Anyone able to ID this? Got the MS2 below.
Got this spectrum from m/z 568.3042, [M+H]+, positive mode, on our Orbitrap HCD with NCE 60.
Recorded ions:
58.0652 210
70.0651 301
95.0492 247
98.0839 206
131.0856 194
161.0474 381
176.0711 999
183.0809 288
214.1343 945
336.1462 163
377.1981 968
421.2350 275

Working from [M+H]+: M = 568.3042 - 1.0073 = 567.2969 Da.
139 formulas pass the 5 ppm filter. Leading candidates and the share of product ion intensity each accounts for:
C29H38FN7O4 0.0 ppm, 100%
C26H43Cl2N9O +0.3 ppm, 95%
C29H46FN3O3S2 +0.8 ppm, 100%
C32H37N7O3 +2.0 ppm, 100%
Parsimony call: C32H37N7O3 (+2.0 ppm, RDBE 18) beats C29H38FN7O4, which covers the fragments equally but needs more heteroatom kinds.
Assign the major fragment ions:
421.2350 C23H29N6O2+, loss of C9H9NO
161.0474 C9H7NO2+, loss of C23H31N6O
131.0856 C10H11+, loss of C22H27N7O3
98.0839 C5H10N2+, loss of C27H28N5O3
95.0492 C6H7O+, loss of C26H31N7O2
70.0651 C4H8N+, loss of C28H30N6O3
58.0652 C3H8N+, loss of C29H30N6O3
Our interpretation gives HG-9-91-01 (C32H37N7O3): COc1ccc(N(C(=O)Nc2c(C)cccc2C)c2cc(Nc3ccc(N4CCN(C)CC4)cc3)ncn2)c(OC)c1
